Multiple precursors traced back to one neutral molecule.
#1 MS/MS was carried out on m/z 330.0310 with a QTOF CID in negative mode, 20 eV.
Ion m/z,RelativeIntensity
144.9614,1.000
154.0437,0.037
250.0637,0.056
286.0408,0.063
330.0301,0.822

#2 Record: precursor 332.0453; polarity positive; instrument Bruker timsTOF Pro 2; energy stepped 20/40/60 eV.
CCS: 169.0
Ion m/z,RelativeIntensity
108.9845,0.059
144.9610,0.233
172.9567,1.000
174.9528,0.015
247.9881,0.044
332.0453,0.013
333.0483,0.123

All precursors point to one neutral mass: 331.0383 from 330.0310 as [M-H]-, 331.0380 from 332.0453 as [M+H]+.
Formula: C14H15Cl2NO4
Which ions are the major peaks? from the [M-H]- precursor, 286.0408 C13H14Cl2NO2-, 250.0637 C13H13ClNO2-, 144.9614 C6H3Cl2-
Elucidated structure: O=C(O)CN(C(=O)c1ccc(Cl)cc1Cl)C1CCOCC1
